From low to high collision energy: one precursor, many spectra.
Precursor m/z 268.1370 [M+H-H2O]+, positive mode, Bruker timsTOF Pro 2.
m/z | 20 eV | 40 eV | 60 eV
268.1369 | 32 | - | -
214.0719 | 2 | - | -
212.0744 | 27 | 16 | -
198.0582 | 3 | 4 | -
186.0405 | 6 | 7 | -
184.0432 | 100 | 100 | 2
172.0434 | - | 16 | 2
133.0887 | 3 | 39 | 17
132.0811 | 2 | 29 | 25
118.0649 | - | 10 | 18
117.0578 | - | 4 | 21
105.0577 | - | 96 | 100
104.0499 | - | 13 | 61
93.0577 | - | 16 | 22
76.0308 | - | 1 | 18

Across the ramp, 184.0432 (C8H10NO2S+) is the base peak at the low end and 105.0577 (C7H7N+) at the high end.
fragments: 212.0744 C10H14NO2S+, 184.0432 C8H10NO2S+, 172.0434 C7H10NO2S+, 133.0887 C9H11N+, 132.0811 C9H10N+, 118.0649 C8H8N+, 105.0577 C7H7N+, 104.0499 C7H6N+
formula: C14H23NO3S
smiles: CCC(C)C(C)(O)CNc1ccc(S(C)(=O)=O)cc1
